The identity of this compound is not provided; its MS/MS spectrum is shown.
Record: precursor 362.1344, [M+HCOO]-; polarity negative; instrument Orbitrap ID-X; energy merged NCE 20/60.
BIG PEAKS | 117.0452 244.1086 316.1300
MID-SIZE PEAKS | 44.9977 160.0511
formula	C16H19N3O4
smiles	O=C(O)CCN(CC1CCCO1)C(=O)c1ccc2[nH]ncc2c1
